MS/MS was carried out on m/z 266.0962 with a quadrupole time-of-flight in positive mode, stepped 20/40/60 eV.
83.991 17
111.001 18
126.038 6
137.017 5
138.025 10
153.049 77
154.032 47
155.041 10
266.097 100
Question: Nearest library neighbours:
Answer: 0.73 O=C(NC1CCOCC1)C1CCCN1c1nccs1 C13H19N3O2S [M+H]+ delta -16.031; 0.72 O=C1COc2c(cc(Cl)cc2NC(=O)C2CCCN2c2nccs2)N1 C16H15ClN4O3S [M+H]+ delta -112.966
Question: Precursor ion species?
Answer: [M+H-NH3]+
Question: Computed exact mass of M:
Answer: 282.1150
Question: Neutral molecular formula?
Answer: C12H18N4O2S
Question: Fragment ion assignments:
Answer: 154.032 C7H8NOS+, 153.049 C7H9N2S+, 111.001 C4H3N2S+
Question: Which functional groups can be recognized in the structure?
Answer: amide, urea, pyrrolidine, thiazole
Question: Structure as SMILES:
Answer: CC(C)c1nc(C(=O)NC2CCN(C(N)=O)C2)cs1
Question: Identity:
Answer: N-(1-carbamoylpyrrolidin-3-yl)-2-(propan-2-yl)-1,3-thiazole-4-carboxamide
